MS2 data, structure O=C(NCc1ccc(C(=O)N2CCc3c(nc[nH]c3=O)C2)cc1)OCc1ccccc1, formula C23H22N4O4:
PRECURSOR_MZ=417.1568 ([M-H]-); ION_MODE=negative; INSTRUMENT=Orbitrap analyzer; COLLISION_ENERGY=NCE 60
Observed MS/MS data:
41.9981:0.61
105.0453:0.14
121.0402:0.52
148.0511:1.00
150.0667:0.16
176.0460:0.10
223.0869:0.11
309.0988:0.12
